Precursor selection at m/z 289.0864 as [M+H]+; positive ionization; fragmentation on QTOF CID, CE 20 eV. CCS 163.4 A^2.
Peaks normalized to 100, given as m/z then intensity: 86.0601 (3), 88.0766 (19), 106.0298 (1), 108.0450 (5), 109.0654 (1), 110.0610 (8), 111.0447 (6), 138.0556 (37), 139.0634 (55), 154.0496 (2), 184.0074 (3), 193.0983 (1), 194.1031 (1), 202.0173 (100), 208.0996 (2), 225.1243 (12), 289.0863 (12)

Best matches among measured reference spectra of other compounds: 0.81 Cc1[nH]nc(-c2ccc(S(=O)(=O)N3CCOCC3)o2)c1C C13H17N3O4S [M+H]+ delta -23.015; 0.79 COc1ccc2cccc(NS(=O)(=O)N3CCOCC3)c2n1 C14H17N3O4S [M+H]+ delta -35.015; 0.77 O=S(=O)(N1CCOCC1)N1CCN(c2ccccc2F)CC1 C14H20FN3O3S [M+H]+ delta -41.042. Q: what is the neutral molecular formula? C11H16N2O5S. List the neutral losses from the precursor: C4H9NO (morpholine) to 202.0173. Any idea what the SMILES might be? COc1cc(O)cc(NS(=O)(=O)N2CCOCC2)c1.
